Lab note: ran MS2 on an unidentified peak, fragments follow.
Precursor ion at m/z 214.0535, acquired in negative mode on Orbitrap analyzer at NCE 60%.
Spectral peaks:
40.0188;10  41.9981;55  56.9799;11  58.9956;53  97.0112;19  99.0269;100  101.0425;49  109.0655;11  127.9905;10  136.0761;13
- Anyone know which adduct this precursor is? [M-H]-
- Neutral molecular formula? C9H13NO3S
- Structure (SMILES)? O=C(O)C1CSC2(CCCC2)C(=O)N1
- Common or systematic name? (8S)-10-OXO-6-THIA-9-AZASPIRO[4.5]DECANE-8-CARBOXYLIC ACID
